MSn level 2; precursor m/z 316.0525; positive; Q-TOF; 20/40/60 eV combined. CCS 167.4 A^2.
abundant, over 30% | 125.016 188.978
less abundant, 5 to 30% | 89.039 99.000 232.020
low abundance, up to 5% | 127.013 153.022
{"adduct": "[M+H]+", "neutral_mass": "315.0444", "candidate_formulas": "C12H14ClN3O3S (+2.5 ppm), C10H19ClNO4PS (-2.8 ppm), C8H13ClF2N5O2P (-3.6 ppm), C9H12ClF2N3O5 (+5.9 ppm); 70 CHNOPSFCl formulas within 10 ppm", "formula": "C12H14ClN3O3S", "fragments": "232.020 C9H11ClNO2S+, 188.978 C7H6ClO2S+, 125.016 C7H6Cl+, 89.039 C7H5+", "groups": "sulfonamide, benzene ring, aryl chloride", "smiles": "Cc1nc(CN(C)S(=O)(=O)c2ccc(Cl)cc2C)no1"}
